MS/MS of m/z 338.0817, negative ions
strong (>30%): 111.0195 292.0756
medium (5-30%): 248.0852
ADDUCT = [M+HCOO]-
CANDIDATE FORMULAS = C13H15N3O3S (+0.3 ppm), C8H18F3N3OS2 (-2.9 ppm), C8H16ClN7OS (+3.2 ppm), C10H13F2N3O5 (+4.0 ppm); 22 CHNOPSFCl formulas within 5 ppm
FORMULA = C13H15N3O3S
PRECURSOR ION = C14H16N3O5S-
SMILES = CCc1ccc(C(=O)NCCn2cnc(C(=O)O)c2)s1
INSTRUMENT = Orbitrap ID-X
COLLISION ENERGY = NCE 20%
